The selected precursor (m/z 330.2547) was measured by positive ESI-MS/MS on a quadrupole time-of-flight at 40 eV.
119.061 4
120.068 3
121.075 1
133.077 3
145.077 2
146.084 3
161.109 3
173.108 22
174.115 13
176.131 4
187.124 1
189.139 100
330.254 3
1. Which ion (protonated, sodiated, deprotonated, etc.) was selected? [M+H]+
2. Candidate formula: C20H31N3O
3. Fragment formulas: 189.139 C12H17N2+, 176.131 C11H16N2+, 174.115 C11H14N2+, 173.108 C11H13N2+, 119.061 C7H7N2+
4. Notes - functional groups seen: amide; aniline nitrogen; benzene ring; piperidine
5. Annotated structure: O=C(CNc1ccccc1N1CCCCC1)NC1CCCCCC1
